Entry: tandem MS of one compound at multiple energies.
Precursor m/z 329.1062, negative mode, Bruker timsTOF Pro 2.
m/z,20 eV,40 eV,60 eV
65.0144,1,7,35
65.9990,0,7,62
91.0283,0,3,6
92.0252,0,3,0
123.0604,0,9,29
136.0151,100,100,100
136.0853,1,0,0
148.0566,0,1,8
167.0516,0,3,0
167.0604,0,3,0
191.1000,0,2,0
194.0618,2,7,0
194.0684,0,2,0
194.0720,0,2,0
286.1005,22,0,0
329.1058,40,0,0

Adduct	[M-H]-
Formula	C16H15FN4O3
Smiles	C(CNC(=O)c1cc(C)c(F)c(C)c1)n1cc(C#N)c(=O)[nH]c1=O
